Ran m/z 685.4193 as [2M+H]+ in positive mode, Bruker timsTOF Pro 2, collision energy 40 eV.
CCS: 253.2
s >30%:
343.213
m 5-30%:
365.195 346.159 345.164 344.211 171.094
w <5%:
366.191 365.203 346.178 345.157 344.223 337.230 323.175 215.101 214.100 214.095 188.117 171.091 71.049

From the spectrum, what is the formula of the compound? C19H26N4O2
Label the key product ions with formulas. 343.213 C19H27N4O2+; 171.091 C11H11N2+
Assigned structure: CC(CC1CCCO1)NC(=O)NC(C)c1cccc(-n2ccnc2)c1
